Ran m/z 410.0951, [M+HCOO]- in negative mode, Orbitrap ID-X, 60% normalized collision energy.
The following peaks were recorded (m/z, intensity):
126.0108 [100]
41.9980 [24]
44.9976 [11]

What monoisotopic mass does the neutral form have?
365.0965
Which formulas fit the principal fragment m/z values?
41.9980 CNO-
Neutral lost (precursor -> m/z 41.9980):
C17H21ClN2O3S
Anything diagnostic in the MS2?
41.9980 = cyanate
Predicted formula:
C17H20ClN3O2S
Enter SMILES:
c1ccsc1C(CNC(=O)Nc1cccc(Cl)c1)N1CCOCC1
